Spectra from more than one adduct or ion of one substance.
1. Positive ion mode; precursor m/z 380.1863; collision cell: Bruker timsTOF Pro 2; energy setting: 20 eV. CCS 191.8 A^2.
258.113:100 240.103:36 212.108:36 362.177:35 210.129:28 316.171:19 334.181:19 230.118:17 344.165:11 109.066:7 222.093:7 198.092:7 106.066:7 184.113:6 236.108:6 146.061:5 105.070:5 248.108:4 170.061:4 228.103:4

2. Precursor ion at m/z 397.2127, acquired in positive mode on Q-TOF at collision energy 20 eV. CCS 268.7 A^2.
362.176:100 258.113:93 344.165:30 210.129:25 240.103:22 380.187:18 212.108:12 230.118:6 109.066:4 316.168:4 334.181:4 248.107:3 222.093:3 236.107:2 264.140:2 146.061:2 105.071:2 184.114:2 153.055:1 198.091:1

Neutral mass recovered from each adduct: 379.1790 from 380.1863 as [M+H]+, 379.1789 from 397.2127 as [M+NH4]+.
FORMULA	C23H25NO4
FRAGMENTS	from the [M+H]+ precursor, 362.177 C23H24NO3+, 258.113 C15H16NO3+, 240.103 C15H14NO2+, 212.108 C14H14NO+, 210.129 C15H16N+
SMILES	O=C(Nc1cccc(COCCc2ccccc2)c1)C1CC2(C1)CC2C(=O)O
NAME	5-({3-[(2-phenylethoxy)methyl]phenyl}carbamoyl)spiro[2.3]hexane-1-carboxylic acid
